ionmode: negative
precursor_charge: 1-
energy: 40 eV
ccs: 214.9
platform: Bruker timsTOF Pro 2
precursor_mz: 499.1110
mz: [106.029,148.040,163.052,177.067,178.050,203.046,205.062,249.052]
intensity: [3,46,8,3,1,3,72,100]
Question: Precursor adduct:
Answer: [2M-H]-
Question: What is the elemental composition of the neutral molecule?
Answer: C11H10N2O5
Question: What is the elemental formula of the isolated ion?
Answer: C22H19N4O10-
Question: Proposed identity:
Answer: 2-[(3-oxo-3,4-dihydro-2H-1,4-benzoxazin-6-yl)formamido]acetic acid
Question: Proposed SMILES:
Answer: O=C(O)CNC(=O)c1ccc2c(c1)NC(=O)CO2
